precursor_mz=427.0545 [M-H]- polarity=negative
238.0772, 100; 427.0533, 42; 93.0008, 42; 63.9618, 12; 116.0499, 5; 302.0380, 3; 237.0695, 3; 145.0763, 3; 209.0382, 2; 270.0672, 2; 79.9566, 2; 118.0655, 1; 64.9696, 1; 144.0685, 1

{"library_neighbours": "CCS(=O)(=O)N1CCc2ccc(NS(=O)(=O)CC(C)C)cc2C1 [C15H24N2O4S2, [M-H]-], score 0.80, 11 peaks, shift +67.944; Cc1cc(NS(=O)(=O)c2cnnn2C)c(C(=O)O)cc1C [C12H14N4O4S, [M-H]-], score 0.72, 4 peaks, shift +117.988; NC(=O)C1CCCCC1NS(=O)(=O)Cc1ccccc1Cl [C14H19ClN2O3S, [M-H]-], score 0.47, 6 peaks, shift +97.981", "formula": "C18H21ClN2O4S2", "rdbe": "9", "smiles": "C(C)S(=O)(=O)N1CCc2ccc(NS(=O)(=O)Cc3ccc(Cl)cc3)cc2C1", "instrument": "Orbitrap ID-X", "collision_energy": "NCE 20/45/60 merged"}
